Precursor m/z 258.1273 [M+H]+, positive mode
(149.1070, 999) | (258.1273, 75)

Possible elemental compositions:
C11H19N3O2S (+0.9 ppm), C19H15N (-1.7 ppm), C8H20FN3O3S (-3.6 ppm), C6H14F3N7O (-4.5 ppm); 9 CHNOPSFCl formulas within 5 ppm
What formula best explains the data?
C11H19N3O2S
What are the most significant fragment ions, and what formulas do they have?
149.1070 C9H13N2+
List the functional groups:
sulfonamide; pyrazole
Structure, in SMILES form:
CCS(=O)(=O)NC(C)c1cc2n(n1)CCCC2
Which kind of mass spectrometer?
Orbitrap ID-X
CE:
NCE 15
